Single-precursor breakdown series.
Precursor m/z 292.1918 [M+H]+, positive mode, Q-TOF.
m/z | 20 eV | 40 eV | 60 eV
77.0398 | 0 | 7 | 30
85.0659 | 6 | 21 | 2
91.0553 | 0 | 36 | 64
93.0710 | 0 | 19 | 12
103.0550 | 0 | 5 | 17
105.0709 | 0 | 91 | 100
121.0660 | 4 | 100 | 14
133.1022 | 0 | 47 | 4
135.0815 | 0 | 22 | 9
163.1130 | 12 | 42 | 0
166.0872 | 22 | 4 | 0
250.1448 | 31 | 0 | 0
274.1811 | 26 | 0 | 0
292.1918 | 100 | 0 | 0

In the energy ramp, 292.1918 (C17H26NO3+) starts as the base peak and 105.0709 (C8H9+) ends as it.
1. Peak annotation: 274.1811 C17H24NO2+; 250.1448 C14H20NO3+; 166.0872 C9H12NO2+; 163.1130 C11H15O+; 135.0815 C9H11O+; 133.1022 C10H13+; 121.0660 C8H9O+; 105.0709 C8H9+
2. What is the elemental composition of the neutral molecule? C17H25NO3
3. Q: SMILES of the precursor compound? Cc1cc(OCC(=O)NCC2CCCO2)ccc1C(C)C
